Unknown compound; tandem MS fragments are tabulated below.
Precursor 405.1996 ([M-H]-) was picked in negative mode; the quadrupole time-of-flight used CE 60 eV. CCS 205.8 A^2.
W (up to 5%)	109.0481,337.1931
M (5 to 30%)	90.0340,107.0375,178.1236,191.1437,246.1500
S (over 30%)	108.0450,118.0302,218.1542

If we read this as [M-H]-, the neutral should be 405.1996 + 1.0073 = 406.2069 Da.
Within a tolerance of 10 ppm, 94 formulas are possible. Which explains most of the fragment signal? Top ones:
C22H28F2N2O3 +0.2 ppm, 100%
C18H27FN8S +1.3 ppm, 100%
C15H28F2N8OS -1.5 ppm, 100%
C19H29F3N2O4 -2.6 ppm, 100%
C15H25F3N8O2 +4.0 ppm, 100%
Explained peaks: C22H28F2N2O3 ties C18H27FN8S. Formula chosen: C22H28F2N2O3 (+0.2 ppm, RDBE 9).
Taking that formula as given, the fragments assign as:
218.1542 C14H20NO-, loss of C8H7F2NO2
191.1437 C13H19O-, loss of C9H8F2N2O2
178.1236 C11H16NO-, loss of C11H11F2NO2
118.0302 C7H4NO-, loss of C15H23F2NO2
108.0450 C6H6NO-, loss of C16H21F2NO2
107.0375 C6H5NO-, loss of C16H22F2NO2
90.0340 C6H4N-, loss of C16H23F2NO3
Which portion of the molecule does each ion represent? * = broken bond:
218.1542 *CCCNC(=O)C12CC3CC(CC(C3)C1)C2
178.1236 *NC(=O)C12CC3CC(CC(C3)C1)C2
118.0302 *C(=O)Nc1ccccc1*
108.0450 *Nc1ccccc1O*
The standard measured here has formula C22H28F2N2O3 and structure O=C(CCCNC(=O)C12CC3CC(CC(C3)C1)C2)Nc1ccccc1OC(F)F.
